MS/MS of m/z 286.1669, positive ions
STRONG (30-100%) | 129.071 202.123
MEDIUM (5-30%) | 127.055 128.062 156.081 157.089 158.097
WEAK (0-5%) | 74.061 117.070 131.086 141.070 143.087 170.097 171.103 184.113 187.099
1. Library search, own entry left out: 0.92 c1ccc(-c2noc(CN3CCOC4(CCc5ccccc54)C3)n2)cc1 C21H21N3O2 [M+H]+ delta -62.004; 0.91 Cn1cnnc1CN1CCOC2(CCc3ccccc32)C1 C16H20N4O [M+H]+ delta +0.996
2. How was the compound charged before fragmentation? [M+H]+
3. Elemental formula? C15H19N5O
4. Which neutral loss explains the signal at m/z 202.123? C2H4N4
5. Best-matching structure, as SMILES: Cn1nnnc1CN1CCOC2(CCc3ccccc32)C1
6. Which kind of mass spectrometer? Bruker timsTOF Pro 2
7. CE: 40 eV
8. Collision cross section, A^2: 164.6
